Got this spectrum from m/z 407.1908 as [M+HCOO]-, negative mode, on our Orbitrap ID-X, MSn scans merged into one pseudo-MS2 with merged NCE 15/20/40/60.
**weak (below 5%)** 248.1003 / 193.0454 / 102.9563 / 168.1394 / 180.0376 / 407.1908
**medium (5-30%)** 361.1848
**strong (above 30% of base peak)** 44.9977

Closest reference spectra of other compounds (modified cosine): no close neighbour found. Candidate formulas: C19H24F2N4O (+2.2 ppm), C11H28F2N6O3S (+4.0 ppm), C19H27FN4S (-4.0 ppm), C17H30O8 (-4.1 ppm); 23 CHNOPSFCl formulas within 5 ppm. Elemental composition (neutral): C19H24F2N4O. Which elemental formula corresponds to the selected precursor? C20H25F2N4O3-. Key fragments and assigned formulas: 361.1848 C19H23F2N4O-; 248.1003 C13H12F2N3-. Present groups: amide, benzene ring, piperidine, aryl fluoride. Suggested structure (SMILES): CCCC(C)NC(=O)C1CCCN(c2cnc3cc(F)c(F)cc3n2)C1.
